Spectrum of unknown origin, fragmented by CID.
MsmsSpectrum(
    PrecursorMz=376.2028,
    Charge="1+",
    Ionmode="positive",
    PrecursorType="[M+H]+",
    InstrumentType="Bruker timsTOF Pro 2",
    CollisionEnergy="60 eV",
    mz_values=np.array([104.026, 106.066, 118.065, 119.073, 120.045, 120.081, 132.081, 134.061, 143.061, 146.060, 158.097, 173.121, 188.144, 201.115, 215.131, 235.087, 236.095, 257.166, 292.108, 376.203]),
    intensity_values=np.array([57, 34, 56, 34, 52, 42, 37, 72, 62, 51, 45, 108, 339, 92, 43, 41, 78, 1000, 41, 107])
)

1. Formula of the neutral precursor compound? C23H25N3O2
2. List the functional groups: amide; benzene ring; piperidine; pyrimidine
3. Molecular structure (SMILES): Cc1nc2ccccc2c(=O)n1-c1ccc(C(=O)N2CCCC(C)(C)C2)cc1
